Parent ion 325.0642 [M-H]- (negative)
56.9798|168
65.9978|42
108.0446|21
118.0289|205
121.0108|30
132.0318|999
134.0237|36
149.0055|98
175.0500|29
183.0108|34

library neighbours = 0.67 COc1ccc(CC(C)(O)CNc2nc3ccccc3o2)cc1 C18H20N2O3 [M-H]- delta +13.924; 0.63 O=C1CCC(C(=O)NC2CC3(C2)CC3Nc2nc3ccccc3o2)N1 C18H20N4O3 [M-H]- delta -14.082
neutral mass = 326.0725
candidate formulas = C19H15ClO3 (+1.5 ppm), C9H15F5N2O3S (-2.7 ppm), C17H14N2O3S (-3.2 ppm), C13H16ClN4O2P (+4.7 ppm), C7H10ClF3N10 (-4.8 ppm); 45 CHNOPSFCl formulas within 5 ppm
formula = C17H14N2O3S
smiles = OC(CNc1nc2ccccc2o1)c1ccc(-c2ccco2)s1
instrument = Orbitrap ID-X
collision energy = NCE 60%
